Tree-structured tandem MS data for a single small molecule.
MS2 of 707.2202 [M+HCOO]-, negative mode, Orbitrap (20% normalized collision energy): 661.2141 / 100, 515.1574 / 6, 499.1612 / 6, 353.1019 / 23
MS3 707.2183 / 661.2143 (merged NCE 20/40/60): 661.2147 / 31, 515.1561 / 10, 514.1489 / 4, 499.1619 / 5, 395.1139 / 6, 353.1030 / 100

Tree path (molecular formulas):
C33H39O17-, minus CH2O2 gives C32H37O15-
- Formula: C32H38O15
- Natural-product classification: Shikimates and Phenylpropanoids / Flavonoids / Flavonols
- Structure, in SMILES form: CC(C)=CCc1c(OC2OC(CO)C(O)C(O)C2O)cc(O)c2c(=O)c(OC3OC(C)C(O)C(O)C3O)c(-c3ccc(O)cc3)oc12
- Any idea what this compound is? Epimedoside A
